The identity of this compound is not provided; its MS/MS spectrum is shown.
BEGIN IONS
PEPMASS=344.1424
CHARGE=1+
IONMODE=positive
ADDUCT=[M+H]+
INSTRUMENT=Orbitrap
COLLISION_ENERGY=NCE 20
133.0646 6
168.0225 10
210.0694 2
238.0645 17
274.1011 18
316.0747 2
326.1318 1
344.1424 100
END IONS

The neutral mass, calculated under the [M+H]+ assumption, is 344.1424 - 1.0073 = 343.1351 Da.
Elemental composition C18H21N3O2S (-0.9 ppm, RDBE 10), picked from 27 formulas within 5 ppm.
Taking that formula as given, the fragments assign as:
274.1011 C14H16N3OS+, loss of C4H6O
238.0645 C10H12N3O2S+, loss of C8H10
168.0225 C6H6N3OS+, loss of C12H16O
133.0646 C9H9O+, loss of C9H13N3OS
Substructure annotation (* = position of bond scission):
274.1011 *Nc1ccc(SCC(=O)c2ccc(C)cc2C)nn1
238.0645 *C(=O)CSc1ccc(NC(=O)C(C)C)nn1
133.0646 *C(=O)c1ccc(C)cc1C
In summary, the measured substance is Cc1ccc(C(=O)CSc2ccc(NC(=O)C(C)C)nn2)c(C)c1, of composition C18H21N3O2S.
